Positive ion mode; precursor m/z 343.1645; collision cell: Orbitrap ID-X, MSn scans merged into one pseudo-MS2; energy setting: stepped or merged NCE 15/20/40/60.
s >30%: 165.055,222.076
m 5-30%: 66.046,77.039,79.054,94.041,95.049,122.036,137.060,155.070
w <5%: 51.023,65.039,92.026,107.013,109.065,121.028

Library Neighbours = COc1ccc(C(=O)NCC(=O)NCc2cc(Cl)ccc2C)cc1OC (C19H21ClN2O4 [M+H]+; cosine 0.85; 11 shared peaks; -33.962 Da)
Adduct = [M+H]+
Formula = C19H22N2O4
Diagnostic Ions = 77.039 = phenyl
Smiles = COc1ccc(C(=O)NCC(=O)Nc2cc(C)cc(C)c2)cc1OC
